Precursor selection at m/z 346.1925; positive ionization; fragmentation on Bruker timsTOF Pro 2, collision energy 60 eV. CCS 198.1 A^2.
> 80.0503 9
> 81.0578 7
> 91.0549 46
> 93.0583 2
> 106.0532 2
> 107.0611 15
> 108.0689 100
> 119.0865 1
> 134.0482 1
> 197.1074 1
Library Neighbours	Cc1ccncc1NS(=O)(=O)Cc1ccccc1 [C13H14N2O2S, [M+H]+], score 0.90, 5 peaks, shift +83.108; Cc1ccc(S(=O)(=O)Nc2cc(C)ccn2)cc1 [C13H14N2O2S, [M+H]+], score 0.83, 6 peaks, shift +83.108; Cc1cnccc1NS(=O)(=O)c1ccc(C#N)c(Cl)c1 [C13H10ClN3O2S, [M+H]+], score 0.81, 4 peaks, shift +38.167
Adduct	[M+H]+
Neutral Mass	345.1841
Formula	C22H23N3O
Fragments	108.0689 C6H8N2+, 107.0611 C6H7N2+, 91.0549 C7H7+, 80.0503 C5H6N+
Groups	amide, aniline nitrogen, benzene ring, pyridine
Smiles	CCC(C(=O)Nc1ccc(NCc2ccccn2)cc1)c1ccccc1
Name	2-phenyl-N-(4-{[(pyridin-2-yl)methyl]amino}phenyl)butanamide
